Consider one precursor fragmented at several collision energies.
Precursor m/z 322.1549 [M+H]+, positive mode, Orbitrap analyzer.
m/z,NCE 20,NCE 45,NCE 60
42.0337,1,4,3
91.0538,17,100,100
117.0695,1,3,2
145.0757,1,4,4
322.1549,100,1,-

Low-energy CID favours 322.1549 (C19H20N3O2+), whereas high-energy CID favours 91.0538 (C7H7+).
- For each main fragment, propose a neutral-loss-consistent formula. 91.0538 C7H7+
- Determine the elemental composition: C19H19N3O2
- Deduced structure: O=C(COCc1ccccc1)N1CC(n2cnc3ccccc32)C1
